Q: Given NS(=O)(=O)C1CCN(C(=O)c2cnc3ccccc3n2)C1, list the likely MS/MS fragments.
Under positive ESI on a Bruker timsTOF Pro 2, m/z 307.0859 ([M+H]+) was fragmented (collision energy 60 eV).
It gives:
#M/Z Relative annotation
74.016 0.02
75.023 0.10
76.019 0.02 C5H2N+
102.034 1.00
104.050 0.04
120.045 0.03
129.045 0.88 C8H5N2+
130.044 0.30
131.061 0.09 C8H7N2+
